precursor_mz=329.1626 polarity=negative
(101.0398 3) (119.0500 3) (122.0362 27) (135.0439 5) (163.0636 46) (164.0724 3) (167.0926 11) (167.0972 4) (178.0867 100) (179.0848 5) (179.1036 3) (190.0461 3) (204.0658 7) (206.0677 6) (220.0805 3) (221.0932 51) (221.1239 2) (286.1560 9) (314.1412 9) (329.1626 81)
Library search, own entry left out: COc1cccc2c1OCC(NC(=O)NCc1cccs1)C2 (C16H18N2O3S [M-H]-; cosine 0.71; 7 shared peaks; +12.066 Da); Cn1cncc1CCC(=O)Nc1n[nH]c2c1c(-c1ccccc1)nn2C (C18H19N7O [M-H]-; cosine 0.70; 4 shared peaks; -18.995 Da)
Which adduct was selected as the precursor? [M-H]-
Neutral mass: 330.1692
Candidate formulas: C16H30Cl2F2 (+1.9 ppm), C17H22N4O3 (+2.1 ppm), C16H26O7 (+6.1 ppm), C14H26N4O3S (-8.1 ppm); 38 CHNOPSFCl formulas within 10 ppm
Determine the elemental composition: C17H22N4O3
MS2 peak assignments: 314.1412 C16H18N4O3-, 286.1560 C16H20N3O2-, 221.0932 C11H13N2O3-, 204.0658 C11H10NO3-, 178.0867 C10H12NO2-, 167.0926 C7H11N4O-, 163.0636 C7H7N4O-, 135.0439 C8H7O2-
Sum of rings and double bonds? 9
Molecular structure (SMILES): COc1cccc2c1OCC(NC(=O)NCCc1ccnn1C)C2
MS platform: Bruker timsTOF Pro 2
Energy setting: stepped 20/40/60 eV
CCS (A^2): 183.9
